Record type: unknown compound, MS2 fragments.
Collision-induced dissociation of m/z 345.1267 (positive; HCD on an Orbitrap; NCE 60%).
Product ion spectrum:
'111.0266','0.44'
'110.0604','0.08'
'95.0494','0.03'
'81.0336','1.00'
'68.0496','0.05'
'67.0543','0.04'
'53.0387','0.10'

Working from [M+H]+: M = 345.1267 - 1.0073 = 344.1194 Da.
Elemental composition C18H20N2O3S (-0.1 ppm, RDBE 10), picked from 43 formulas within 5 ppm.
Peak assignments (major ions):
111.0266 C6H7S+, loss of C12H14N2O3
110.0604 C6H8NO+, loss of C12H13NO2S
81.0336 C5H5O+, loss of C13H16N2O2S
68.0496 C4H6N+, loss of C14H15NO3S
53.0387 C4H5+, loss of C14H16N2O3S
Cleaved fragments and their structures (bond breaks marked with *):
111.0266 *CCc1cccs1
110.0604 *Cc1c(C)noc1C
81.0336 *Cc1ccoc1
It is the C18H20N2O3S compound drawn as Cc1noc(C)c1CC(=O)N(CCc1cccs1)Cc1ccoc1.
